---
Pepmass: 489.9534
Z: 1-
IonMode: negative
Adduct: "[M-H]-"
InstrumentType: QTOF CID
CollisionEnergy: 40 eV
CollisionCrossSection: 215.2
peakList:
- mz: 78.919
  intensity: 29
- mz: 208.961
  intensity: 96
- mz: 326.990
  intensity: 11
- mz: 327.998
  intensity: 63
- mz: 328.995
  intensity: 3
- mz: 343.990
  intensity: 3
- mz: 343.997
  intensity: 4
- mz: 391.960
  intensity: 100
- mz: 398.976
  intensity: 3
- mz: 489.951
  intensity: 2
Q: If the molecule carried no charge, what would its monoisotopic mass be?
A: 490.9609
Q: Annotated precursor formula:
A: C19H13BrN3O4S2-
Q: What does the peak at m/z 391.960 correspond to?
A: C16H11BrNO4S-
Q: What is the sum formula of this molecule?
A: C19H14BrN3O4S2
Q: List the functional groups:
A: amide, sulfonamide, benzene ring, furan, thiazole, aryl bromide
Q: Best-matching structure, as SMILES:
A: Cc1c(C(=O)Nc2ccc(S(=O)(=O)Nc3nccs3)cc2)oc2ccc(Br)cc12
Q: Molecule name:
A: 5-bromo-3-methyl-N-{4-[(1,3-thiazol-2-yl)sulfamoyl]phenyl}-1-benzofuran-2-carboxamide
